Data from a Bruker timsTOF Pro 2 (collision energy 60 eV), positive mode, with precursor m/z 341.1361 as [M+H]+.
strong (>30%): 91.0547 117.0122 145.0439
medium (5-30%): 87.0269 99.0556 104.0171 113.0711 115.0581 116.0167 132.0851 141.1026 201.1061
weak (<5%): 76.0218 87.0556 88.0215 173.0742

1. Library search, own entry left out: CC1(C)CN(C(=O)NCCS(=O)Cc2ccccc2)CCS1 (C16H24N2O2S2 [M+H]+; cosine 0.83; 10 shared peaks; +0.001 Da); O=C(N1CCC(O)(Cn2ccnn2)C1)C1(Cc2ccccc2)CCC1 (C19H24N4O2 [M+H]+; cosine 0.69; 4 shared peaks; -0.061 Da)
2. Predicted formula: C16H24N2O2S2
3. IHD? 6
4. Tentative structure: CCC1CN(C(=O)NCCS(=O)Cc2ccccc2)CCS1
